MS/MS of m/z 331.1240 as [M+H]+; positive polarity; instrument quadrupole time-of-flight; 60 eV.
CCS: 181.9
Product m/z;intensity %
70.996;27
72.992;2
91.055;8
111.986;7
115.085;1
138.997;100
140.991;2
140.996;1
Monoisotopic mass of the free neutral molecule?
330.1150
Possible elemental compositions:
C18H16F2N2O2 (-3.8 ppm), C14H12F2N8 (+4.3 ppm), C16H24ClO3P (+4.7 ppm), C16H18N4O2S (+5.1 ppm), C10H23FN4O3S2 (-8.6 ppm); 66 CHNOPSFCl formulas within 10 ppm
Best-fit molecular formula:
C16H18N4O2S
Exercise: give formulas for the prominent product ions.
138.997 C5H3N2OS+, 111.986 C4H2NOS+, 91.055 C7H7+
Notable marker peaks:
91.055 = benzyl/tropylium
What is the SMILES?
N(C(=O)NCC(=O)NC1CC1)c1nc(Cc2ccccc2)cs1
